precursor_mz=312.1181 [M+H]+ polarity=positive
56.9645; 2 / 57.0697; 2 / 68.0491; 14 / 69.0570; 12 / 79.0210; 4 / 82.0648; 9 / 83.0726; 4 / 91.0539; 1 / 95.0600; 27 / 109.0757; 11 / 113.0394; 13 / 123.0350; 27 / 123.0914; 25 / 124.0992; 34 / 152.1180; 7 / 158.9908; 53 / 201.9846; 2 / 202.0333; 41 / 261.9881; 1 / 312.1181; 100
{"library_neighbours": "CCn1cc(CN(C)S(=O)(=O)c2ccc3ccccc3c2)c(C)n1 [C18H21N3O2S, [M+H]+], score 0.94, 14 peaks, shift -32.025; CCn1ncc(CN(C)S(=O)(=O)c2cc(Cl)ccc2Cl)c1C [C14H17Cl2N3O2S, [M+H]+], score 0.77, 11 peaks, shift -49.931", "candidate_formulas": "C8H17F4N3O5 (+1.3 ppm), C14H18FN3O2S (+1.4 ppm), C9H13F4N7O (-3.0 ppm), C12H20F2NO4P (+3.3 ppm); 18 CHNOPSFCl formulas within 5 ppm", "formula": "C14H18FN3O2S", "smiles": "CCn1cc(CN(C)S(=O)(=O)c2ccc(F)cc2)c(C)n1", "instrument": "Orbitrap ID-X", "collision_energy": "NCE 20/45/60 merged"}
